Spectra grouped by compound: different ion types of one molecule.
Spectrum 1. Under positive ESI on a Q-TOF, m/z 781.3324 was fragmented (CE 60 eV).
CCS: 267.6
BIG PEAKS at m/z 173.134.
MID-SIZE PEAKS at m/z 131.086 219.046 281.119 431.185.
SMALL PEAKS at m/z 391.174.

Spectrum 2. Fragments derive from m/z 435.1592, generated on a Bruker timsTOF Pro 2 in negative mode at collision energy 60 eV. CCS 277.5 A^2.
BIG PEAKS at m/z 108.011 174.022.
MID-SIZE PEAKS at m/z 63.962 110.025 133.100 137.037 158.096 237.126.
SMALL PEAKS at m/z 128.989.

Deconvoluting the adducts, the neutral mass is 390.1626 from 781.3324 as [2M+H]+; 390.1610 from 435.1592 as [M+HCOO]-.
{"formula": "C20H26N2O4S", "fragments": "from the [2M+H]+ precursor, 173.134 C13H17+, 131.086 C10H11+", "smiles": "CC(C)c1ccc2c(c1)C(NC(=O)c1coc(S(=O)(=O)N(C)C)c1)CCC2"}
